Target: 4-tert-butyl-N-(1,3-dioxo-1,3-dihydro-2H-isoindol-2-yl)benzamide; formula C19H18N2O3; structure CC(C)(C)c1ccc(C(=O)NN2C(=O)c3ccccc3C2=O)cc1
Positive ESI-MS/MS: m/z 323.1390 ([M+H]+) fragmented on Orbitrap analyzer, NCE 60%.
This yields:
161.096 = 1.000 = C11H13O+
146.072 = 0.238 = C10H10O+
105.070 = 0.153
91.054 = 0.129 = C7H7+
118.077 = 0.077 = C9H10+
150.067 = 0.025
131.085 = 0.024 = C10H11+
151.112 = 0.023
133.101 = 0.021 = C10H13+
55.054 = 0.020 = C4H7+
